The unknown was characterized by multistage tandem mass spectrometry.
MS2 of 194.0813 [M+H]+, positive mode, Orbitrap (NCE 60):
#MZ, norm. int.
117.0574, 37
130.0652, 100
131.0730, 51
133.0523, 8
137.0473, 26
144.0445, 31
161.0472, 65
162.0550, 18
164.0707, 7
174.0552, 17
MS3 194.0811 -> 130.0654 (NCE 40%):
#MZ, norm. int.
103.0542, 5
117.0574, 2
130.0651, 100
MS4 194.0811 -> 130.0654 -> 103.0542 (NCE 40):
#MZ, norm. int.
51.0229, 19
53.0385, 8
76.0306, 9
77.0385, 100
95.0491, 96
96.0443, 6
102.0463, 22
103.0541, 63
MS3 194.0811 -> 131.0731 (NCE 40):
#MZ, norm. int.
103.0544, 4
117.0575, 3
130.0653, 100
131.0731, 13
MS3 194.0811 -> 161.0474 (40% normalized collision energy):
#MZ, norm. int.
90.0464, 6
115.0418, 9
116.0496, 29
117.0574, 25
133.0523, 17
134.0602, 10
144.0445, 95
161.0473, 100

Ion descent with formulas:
C10H12NO3+ -(CH4O3)-> C9H8N+ -(CHN)-> C8H7+
C10H12NO3+ -(CH3O3)-> C9H9N+
C10H12NO3+ -(CH5O)-> C9H7NO2+
Formula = C10H11NO3
Smiles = O=C(O)c1ccnc(C2CCCO2)c1
Name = 2-(Oxolan-2-yl)pyridine-4-carboxylic acid
